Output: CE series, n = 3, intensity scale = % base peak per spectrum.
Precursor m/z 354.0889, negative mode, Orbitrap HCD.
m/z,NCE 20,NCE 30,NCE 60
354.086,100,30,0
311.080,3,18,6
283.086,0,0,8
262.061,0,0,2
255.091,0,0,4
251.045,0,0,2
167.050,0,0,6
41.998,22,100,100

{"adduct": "[M-H]-", "fragments": "41.998 CNO-", "formula": "C21H13N3O3", "class": "Organoheterocyclic compounds > Diazanaphthalenes > Benzodiazines", "smiles": "O=C1Nc2ccccc2-c2nc3ccccc3c(=O)n2-c2c(O)cccc21"}
